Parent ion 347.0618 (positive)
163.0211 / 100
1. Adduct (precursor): [M+H]+
2. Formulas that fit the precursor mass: C8H17ClFN6O2PS (+0.4 ppm), C17H15ClN2O2S (+0.7 ppm), C13H14O11 (+2.6 ppm), C7H15F5N4O2S2 (-3.3 ppm), C14H13ClF6O (-4.0 ppm); 61 CHNOPSFCl formulas within 5 ppm
3. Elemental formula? C17H15ClN2O2S
4. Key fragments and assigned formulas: 163.0211 C9H7OS+
5. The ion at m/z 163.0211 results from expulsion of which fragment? C8H9ClN2O
6. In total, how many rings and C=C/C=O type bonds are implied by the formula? 11
7. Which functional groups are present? urea, benzene ring, furan, thiophene, aryl chloride
8. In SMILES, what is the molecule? c1(-c2ccc(CNC(=O)NCc3ccc(Cl)cc3)o2)ccsc1
9. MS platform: Orbitrap ID-X
10. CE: NCE 20
